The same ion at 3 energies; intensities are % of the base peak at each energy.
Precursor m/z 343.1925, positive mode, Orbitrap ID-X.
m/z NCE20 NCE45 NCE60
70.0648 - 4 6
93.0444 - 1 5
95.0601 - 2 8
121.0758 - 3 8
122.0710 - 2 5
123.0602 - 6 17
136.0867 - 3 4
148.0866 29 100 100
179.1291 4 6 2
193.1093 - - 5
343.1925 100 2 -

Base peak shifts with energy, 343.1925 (C19H24FN4O+) first, then 148.0866 (C8H10N3+) at the top of the ramp.
How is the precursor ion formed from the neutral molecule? [M+H]+. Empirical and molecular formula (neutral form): C19H23FN4O. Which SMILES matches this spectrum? Cc1ccc(N2CC(N(C)C(=O)CCc3ccc(F)c(C)c3)C2)nn1.
